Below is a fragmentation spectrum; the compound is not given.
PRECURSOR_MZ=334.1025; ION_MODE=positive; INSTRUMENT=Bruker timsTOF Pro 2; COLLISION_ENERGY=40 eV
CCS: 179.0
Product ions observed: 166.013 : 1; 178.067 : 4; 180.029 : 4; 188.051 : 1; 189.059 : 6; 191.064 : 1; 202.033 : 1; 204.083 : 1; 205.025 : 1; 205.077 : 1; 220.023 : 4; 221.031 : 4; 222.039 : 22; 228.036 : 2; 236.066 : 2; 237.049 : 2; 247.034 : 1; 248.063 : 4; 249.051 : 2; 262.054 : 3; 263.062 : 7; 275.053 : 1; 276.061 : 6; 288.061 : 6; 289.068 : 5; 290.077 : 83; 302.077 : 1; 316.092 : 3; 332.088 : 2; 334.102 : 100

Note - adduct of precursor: [M+H]+
What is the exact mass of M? 333.0947
What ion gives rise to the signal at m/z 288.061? C14H11FN3OS+
Give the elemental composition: C16H16FN3O2S
How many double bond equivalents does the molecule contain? 10
Moieties: lactam, aniline nitrogen, benzene ring, morpholine, thiazole, aryl fluoride
Translate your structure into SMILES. c1sc(N2CCOCC2)nc1-c1cc2c(cc1F)NC(=O)CC2
Record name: 7-fluoro-6-[2-(morpholin-4-yl)-1,3-thiazol-4-yl]-1,2,3,4-tetrahydroquinolin-2-one
